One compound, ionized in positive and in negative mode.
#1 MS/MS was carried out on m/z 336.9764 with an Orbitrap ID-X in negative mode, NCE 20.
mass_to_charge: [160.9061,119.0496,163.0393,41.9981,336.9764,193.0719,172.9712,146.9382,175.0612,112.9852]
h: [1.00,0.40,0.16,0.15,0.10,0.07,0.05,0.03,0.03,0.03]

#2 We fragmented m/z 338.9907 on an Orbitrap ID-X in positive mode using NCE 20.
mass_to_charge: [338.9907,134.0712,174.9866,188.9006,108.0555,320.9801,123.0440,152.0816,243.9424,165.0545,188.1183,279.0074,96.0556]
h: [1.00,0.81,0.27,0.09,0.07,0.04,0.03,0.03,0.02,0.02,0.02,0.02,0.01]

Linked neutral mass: 337.9837 from 336.9764 as [M-H]-, 337.9834 from 338.9907 as [M+H]+
1. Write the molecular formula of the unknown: C12H11BrN4OS
2. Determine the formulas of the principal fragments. from the [M-H]- precursor, 175.0612 C8H7N4O-, 160.9061 C4H2BrS-, 41.9981 CNO-
3. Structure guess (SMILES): C(=O)(NC1CN(c2cnccn2)C1)c1cc(Br)cs1
